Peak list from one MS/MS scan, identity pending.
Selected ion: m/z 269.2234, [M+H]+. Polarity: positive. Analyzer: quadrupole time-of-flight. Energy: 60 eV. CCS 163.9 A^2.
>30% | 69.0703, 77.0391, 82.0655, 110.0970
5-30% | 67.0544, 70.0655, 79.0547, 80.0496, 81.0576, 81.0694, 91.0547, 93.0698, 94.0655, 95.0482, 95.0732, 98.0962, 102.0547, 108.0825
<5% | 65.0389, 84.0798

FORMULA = C15H28N2O2
GROUPS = methoxy; urea
SMILES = N(C)(C(=O)N1CCCCC(COC)C1)C1CCCC1
